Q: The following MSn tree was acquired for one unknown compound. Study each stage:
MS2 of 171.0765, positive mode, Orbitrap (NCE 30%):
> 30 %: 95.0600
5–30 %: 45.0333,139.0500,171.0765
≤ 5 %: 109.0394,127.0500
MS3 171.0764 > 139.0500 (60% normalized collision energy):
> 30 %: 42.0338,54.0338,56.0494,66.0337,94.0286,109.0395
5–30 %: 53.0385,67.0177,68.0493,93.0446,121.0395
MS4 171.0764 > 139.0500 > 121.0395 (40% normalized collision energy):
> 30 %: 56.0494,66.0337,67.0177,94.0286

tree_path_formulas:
C7H11N2O3+ -(CH4O)-> C6H7N2O2+ -(H2O)-> C6H5N2O+
{"adduct": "[M+H]+", "formula": "C7H10N2O3", "smiles": "COCc1nn(C)cc1C(=O)O", "name": "3-(methoxymethyl)-1-methyl-1H-pyrazole-4-carboxylic acid"}
